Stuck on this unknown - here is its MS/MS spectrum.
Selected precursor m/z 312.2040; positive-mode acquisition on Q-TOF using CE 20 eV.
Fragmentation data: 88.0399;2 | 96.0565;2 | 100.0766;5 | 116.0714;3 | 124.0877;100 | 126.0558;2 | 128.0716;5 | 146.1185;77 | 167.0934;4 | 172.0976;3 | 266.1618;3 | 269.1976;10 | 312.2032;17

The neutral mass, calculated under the [M+H]+ assumption, is 312.2040 - 1.0073 = 311.1967 Da.
For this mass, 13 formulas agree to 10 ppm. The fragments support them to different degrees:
C11H26FN5O4 -0.5 ppm, 96%
C14H25N5O3 +3.2 ppm, 100%
C12H22FN9 -4.8 ppm, 52%
Preferred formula C14H25N5O3 -- +3.2 ppm, RDBE 5, strongest fragment support.
Consistent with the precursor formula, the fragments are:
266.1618 C12H20N5O2+, loss of ethanol (C2H6O)
172.0976 C8H14NO3+, loss of C6H12N4
167.0934 C7H11N4O+, loss of C7H15NO2
146.1185 C7H16NO2+, loss of C7H10N4O
128.0716 C6H10NO2+, loss of C8H16N4O
124.0877 C6H10N3+, loss of C8H16N2O3
100.0766 C5H10NO+, loss of C9H16N4O2; methylene-morpholinium
With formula C14H25N5O3, the structure that explains the spectrum is CCOCC1CN(C(=O)NCc2nn(CC)nc2C)CCO1.
